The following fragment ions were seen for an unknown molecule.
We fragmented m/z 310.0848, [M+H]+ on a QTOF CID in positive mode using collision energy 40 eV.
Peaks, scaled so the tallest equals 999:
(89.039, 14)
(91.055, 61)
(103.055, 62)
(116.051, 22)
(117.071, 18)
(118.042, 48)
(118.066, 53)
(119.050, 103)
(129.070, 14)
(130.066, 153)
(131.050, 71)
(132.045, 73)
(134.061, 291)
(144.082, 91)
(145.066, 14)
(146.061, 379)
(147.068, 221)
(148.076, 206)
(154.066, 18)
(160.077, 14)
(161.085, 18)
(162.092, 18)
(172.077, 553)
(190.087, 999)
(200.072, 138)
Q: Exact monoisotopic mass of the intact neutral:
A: 309.0768
Q: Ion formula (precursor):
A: C15H17ClNO4+
Q: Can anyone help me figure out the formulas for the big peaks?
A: 190.087 C11H12NO2+, 172.077 C11H10NO+, 146.061 C9H8NO+
Q: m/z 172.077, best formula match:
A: C11H10NO+
Q: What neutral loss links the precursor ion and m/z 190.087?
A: C4H5ClO2
Q: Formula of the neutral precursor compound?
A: C15H16ClNO4
Q: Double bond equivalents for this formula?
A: 8
Q: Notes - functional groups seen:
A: ester; lactam; alcohol; benzene ring
Q: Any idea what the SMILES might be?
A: C=C(Cl)COC(=O)C(C)(O)CN1Cc2ccccc2C1=O
